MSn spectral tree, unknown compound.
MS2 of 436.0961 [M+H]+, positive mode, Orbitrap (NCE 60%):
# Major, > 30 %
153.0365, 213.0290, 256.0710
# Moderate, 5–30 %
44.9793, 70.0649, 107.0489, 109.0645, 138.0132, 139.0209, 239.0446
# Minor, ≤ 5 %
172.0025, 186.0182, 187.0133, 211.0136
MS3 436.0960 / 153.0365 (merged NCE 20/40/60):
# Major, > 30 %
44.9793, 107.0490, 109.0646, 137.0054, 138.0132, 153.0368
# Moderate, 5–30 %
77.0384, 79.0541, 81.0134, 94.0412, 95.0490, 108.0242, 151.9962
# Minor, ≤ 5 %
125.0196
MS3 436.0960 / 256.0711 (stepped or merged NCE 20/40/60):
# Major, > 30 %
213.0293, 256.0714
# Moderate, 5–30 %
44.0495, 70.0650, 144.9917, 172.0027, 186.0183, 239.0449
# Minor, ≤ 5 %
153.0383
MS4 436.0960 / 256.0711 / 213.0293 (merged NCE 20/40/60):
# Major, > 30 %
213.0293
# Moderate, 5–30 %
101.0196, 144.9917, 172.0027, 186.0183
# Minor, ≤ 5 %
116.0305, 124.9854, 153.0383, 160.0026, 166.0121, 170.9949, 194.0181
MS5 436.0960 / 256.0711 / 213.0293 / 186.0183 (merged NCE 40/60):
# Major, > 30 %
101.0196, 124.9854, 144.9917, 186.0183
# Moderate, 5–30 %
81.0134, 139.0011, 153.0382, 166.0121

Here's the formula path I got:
C20H20F2N3O2S2+, minus C12H11F2N3OS gives C8H9OS+
C20H20F2N3O2S2+, minus C9H8O2S gives C11H12F2N3S+, minus C2H5N gives C9H7F2N2S+, minus CHN gives C8H6F2NS+
Q: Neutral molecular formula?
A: C20H19F2N3O2S2
Q: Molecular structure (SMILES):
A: COc1ccc(SCC(=O)N2CCN(c3nc4c(F)cc(F)cc4s3)CC2)cc1
